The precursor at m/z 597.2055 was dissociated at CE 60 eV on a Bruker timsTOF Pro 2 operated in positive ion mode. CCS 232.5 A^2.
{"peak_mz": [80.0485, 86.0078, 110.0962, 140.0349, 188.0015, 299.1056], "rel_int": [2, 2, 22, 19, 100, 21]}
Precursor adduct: [2M+H]+
Exact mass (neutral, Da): 298.0987
Elemental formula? C13H18N2O4S
Identify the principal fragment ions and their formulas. 299.1056 C13H19N2O4S+, 188.0015 C6H6NO4S+, 110.0962 C7H12N+
Give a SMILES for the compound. Cn1cc(S(=O)(=O)N2CC3CCCC3C2)cc1C(=O)O
Name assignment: 1-methyl-4-{octahydrocyclopenta[c]pyrrole-2-sulfonyl}-1H-pyrrole-2-carboxylic acid
